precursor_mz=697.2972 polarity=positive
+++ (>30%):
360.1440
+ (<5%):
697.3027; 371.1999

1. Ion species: [2M+Na]+
2. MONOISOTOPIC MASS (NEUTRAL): 337.1539
3. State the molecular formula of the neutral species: C18H19N5O2
4. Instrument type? Bruker timsTOF Pro 2
5. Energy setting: 20 eV
6. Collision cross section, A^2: 246.0
